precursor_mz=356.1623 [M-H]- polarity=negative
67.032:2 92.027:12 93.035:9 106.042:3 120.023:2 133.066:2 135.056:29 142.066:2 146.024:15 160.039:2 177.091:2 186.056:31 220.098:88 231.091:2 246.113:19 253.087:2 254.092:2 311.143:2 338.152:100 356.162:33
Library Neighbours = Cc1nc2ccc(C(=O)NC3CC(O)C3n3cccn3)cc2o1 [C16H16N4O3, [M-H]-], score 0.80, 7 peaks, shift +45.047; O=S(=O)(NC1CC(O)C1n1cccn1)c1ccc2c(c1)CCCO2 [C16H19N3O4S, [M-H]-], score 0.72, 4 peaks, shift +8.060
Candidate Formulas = C19H29ClFNS (+0.7 ppm), C16H24FN3O5 (-1.2 ppm), C19H23N3O4 (+2.0 ppm), C11H27N5O6S (+3.8 ppm), C17H20FN7O (-4.9 ppm); 52 CHNOPSFCl formulas within 10 ppm
Formula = C19H23N3O4
Name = N-[(1S,2R,3R)-3-hydroxy-2-(1H-pyrazol-1-yl)cyclobutyl]-4-(oxan-4-yloxy)benzamide
Smiles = O=C(NC1CC(O)C1n1cccn1)c1ccc(OC2CCOCC2)cc1
Instrument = Bruker timsTOF Pro 2
Collision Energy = 20/40/60 eV combined
Ccs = 195.2
